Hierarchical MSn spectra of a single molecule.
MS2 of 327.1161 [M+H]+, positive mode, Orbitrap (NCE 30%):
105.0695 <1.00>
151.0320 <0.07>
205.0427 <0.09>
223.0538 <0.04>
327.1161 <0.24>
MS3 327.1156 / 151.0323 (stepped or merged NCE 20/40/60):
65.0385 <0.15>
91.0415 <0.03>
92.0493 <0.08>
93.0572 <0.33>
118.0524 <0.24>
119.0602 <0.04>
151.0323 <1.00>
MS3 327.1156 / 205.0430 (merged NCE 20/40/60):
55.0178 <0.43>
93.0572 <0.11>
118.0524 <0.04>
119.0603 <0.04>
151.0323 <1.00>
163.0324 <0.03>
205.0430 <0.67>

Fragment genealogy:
C18H19N2O2S+, minus C11H12O2 gives C7H7N2S+
C18H19N2O2S+, minus C8H10O gives C10H9N2OS+
FORMULA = C18H18N2O2S
SMILES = O=C(O)CCn1c(SCCc2ccccc2)nc2ccccc21
NAME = 3-(2-[(2-Phenylethyl)thio]-1H-benzimidazol-1-yl)propanoic acid
